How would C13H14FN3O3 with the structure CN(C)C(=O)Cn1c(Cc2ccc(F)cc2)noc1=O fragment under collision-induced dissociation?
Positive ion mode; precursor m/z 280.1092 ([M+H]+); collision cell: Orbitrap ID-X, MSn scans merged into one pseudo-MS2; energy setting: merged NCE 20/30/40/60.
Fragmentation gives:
280.1094/8 = C13H15FN3O3+|207.0564/5 = C10H8FN2O2+|191.0613/20 = C10H8FN2O+|163.0665/70 = C9H8FN2+|136.0557/30|135.0478/100|124.0556/15|109.0447/47 = C7H6F+|108.0369/32 = C7H5F+|107.0291/38 = C7H4F+|83.0291/17|81.0134/4|63.0229/4|58.0649/3 = C3H8N+|57.0135/9|46.0650/7 = C2H8N+
